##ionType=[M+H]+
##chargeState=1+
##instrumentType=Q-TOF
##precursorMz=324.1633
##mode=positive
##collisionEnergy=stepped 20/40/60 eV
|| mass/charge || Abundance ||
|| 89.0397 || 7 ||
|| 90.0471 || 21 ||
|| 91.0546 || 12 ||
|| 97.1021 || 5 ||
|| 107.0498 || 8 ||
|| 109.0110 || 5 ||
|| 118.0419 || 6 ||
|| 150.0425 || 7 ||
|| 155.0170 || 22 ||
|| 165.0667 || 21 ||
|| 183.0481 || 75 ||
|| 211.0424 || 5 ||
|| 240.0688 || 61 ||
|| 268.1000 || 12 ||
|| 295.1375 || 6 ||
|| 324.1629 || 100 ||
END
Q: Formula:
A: C17H25NO3S
Q: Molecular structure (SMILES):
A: CCS(=O)(=O)c1cccc(CC(=O)N2CC(C)(C)C2(C)C)c1
